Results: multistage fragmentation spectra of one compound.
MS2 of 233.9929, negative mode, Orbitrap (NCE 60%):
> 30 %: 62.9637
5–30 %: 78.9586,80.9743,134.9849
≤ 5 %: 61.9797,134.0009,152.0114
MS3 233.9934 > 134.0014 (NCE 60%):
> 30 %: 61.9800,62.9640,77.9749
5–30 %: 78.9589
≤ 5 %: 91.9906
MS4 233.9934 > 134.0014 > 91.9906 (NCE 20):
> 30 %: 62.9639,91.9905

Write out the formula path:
C3H10NO7P2- -(H5O4P)-> C3H5NO3P- -(C2H2O)-> CH3NO2P-
Note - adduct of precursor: [M-H]-. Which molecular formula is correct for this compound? C3H11NO7P2. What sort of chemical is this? Organic acids and derivatives > Organic phosphonic acids and derivatives > Bisphosphonates. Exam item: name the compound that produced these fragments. Pamidronic acid. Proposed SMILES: NCCC(O)(P(=O)(O)O)P(=O)(O)O.
